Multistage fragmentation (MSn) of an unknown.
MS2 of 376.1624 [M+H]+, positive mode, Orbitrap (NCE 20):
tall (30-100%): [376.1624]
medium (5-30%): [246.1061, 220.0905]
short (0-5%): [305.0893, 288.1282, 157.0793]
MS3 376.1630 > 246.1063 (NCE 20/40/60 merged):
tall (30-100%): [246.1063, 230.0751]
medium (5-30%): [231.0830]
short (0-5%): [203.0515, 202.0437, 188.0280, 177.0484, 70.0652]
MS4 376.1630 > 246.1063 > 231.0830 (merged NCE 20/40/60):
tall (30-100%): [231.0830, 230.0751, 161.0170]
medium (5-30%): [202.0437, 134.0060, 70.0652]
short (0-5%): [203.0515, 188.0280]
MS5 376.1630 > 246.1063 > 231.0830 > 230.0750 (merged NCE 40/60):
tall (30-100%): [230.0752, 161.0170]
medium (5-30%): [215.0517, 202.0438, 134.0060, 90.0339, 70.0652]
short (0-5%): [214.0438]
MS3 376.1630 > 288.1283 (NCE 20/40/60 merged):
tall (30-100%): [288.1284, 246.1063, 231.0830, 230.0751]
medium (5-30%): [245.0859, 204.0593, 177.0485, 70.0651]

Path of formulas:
C18H26N5S2+ -(C5H10N2S)-> C13H16N3S+ -(CH3)-> C12H13N3S+ -(H)-> C12H12N3S+
C18H26N5S2+ -(C4H8S)-> C14H18N5S+
1. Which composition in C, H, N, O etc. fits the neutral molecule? C18H25N5S2
2. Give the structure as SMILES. CC(C)c1cc2c(N3CCN(C4=NCC(C)(C)S4)CC3)ncnc2s1
3. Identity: MI-3
